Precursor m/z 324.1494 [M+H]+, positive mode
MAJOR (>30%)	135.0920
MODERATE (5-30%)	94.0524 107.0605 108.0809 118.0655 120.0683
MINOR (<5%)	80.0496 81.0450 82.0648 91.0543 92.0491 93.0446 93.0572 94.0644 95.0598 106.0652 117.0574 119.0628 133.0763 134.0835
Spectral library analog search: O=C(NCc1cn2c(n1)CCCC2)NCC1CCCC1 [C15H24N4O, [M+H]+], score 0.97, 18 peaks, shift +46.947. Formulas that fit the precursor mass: C14H21N5O2S (+1.6 ppm), C9H16F3N9O (-2.7 ppm), C16H19F2N3O2 (-7.5 ppm), C14H18FN5O3 (+8.5 ppm); 36 CHNOPSFCl formulas within 10 ppm. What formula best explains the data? C14H21N5O2S. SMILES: Cc1nc(S(=O)(=O)N(C)Cc2cn3c(n2)CCCC3)cn1C. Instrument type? Bruker timsTOF Pro 2. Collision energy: 60 eV. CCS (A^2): 174.6.
